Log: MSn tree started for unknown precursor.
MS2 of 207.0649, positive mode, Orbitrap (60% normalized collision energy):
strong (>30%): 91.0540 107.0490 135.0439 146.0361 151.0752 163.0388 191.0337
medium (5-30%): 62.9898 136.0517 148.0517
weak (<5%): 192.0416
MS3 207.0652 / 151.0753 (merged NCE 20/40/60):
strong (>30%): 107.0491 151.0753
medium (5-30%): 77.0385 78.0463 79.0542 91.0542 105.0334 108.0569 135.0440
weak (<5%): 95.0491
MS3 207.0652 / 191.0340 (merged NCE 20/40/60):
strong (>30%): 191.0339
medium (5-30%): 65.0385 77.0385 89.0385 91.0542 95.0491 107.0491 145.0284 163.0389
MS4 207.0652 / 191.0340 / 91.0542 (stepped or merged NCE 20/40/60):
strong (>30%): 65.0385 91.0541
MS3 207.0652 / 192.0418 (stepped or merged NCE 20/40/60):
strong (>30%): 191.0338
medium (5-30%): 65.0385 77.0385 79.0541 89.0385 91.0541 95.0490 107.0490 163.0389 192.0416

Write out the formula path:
C11H11O4+, minus C2O2 gives C9H11O2+
C11H11O4+, minus CH4 gives C10H7O4+
C11H11O4+, minus CH3 gives C10H8O4+
Question: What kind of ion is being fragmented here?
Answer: [M+H]+
Question: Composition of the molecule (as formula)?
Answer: C11H10O4
Question: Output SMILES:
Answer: COc1cc2ccc(=O)oc2cc1OC
Question: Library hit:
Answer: Scoparone
